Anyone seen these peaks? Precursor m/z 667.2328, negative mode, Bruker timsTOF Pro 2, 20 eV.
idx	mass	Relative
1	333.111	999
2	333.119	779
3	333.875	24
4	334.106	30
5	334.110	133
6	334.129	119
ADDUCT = [2M-H]-
FORMULA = C16H19ClN4O2
